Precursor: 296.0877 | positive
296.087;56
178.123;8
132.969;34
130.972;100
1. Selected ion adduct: [M+H-H2O]+
2. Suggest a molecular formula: C15H20ClNO2S
3. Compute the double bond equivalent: 6
4. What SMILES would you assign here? CN(Cc1ccc(Cl)s1)C(=O)CC1CC(O)C12CCC2
5. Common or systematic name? N-[(5-chlorothiophen-2-yl)methyl]-2-{3-hydroxyspiro[3.3]heptan-1-yl}-N-methylacetamide
6. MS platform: Bruker timsTOF Pro 2
7. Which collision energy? 20 eV
8. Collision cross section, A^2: 167.2
